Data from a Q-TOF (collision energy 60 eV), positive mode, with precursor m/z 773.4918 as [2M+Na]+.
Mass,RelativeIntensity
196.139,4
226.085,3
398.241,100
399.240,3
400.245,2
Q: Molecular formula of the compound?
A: C21H33N3O3
Q: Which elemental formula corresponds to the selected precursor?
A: C42H66N6NaO6+
Q: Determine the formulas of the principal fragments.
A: 398.241 C21H33N3NaO3+; 226.085 C12H13NNaO2+
Q: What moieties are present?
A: alcohol; tertiary amine; urea; benzene ring; piperazine
Q: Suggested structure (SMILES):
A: C(N1CCN(C(=O)NCc2ccccc2OCC2CC2)CC1C)C(C)(C)O
